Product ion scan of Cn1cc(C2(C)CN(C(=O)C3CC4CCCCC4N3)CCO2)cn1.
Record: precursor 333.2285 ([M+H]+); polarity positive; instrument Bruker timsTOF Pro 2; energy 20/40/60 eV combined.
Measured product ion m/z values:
+++ (above 30% of base peak): [124.1131	333.2293]
++ (5-30%): [81.0705	182.1300	210.1248]
+ (below 5%): [79.0550	107.0863	251.1759]
Collision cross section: 178.1
